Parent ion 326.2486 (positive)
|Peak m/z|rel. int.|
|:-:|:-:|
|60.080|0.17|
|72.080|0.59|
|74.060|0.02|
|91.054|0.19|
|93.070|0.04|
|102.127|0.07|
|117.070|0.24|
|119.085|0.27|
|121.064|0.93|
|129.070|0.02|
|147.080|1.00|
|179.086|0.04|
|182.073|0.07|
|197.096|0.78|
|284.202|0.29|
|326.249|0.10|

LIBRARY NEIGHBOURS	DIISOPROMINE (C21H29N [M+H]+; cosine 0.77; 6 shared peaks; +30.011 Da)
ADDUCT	[M+H]+
FORMULA	C22H31NO
FRAGMENTS	197.096 C14H13O+, 147.080 C10H11O+, 121.064 C8H9O+
DIAGNOSTIC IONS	91.054 = benzyl/tropylium
CLASS	Diphenylmethanes
NAME	tolterodine
SMILES	Cc1ccc(O)c(C(CCN(C(C)C)C(C)C)c2ccccc2)c1
INSTRUMENT	Orbitrap ID-X
COLLISION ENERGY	45% (normalized)
